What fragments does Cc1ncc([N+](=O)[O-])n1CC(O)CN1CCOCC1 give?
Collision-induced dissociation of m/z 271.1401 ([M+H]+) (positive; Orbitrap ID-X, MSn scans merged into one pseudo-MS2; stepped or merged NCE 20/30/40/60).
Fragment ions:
56.049  0.17 "C3H6N+", 70.065  0.09 "C4H8N+", 72.081  0.04 "C4H10N+", 98.060  0.03 "C5H8NO+", 100.075  1.00 "C5H10NO+", 144.101  0.43 "C7H14NO2+", 224.139  0.03 "C11H18N3O2+", 271.139  0.31 "C11H19N4O4+"
